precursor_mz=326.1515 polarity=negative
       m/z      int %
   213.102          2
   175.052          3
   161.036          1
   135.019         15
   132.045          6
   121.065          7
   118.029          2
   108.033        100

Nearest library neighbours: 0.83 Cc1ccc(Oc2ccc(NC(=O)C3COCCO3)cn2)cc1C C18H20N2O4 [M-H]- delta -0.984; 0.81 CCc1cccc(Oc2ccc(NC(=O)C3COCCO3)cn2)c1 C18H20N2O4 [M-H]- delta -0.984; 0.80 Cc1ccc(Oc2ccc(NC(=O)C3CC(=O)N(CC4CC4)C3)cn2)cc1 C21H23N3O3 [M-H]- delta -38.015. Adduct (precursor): [M-H]-. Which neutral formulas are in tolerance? C18H21N3O3 (+1.5 ppm), C12H23F2N3O5 (-5.5 ppm), C13H30ClN3S2 (+5.5 ppm), C18H24ClF2N (+6.9 ppm), C11H26N3O6P (+8.7 ppm); 36 CHNOPSFCl formulas within 10 ppm. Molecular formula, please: C18H21N3O3. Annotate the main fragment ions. 175.052 C9H7N2O2-; 135.019 C6H3N2O2-; 121.065 C8H9O-; 108.033 C5H4N2O-. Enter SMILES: Cc1cccc(Oc2ccc(NC(=O)C3(N)CC(O)C3)cn2)c1C. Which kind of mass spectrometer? Bruker timsTOF Pro 2. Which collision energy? 60 eV. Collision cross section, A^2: 191.1.
